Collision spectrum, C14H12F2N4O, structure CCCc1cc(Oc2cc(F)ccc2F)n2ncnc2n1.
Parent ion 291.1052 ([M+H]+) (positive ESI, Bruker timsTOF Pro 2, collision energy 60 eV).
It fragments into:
less abundant: m/z 79.0302 / 106.0405 / 207.0484 / 153.0269
abundant: m/z 262.0666 [C12H8F2N4O+] / 151.0361 / 140.0312 / 133.0511 [C6H5N4+] / 101.0201 [C5H3F2+] / 122.0590 / 95.0483 / 113.0200 [C6H3F2+] / 130.0231 / 121.0513 [C5H5N4+] / 111.0304 / 141.0285
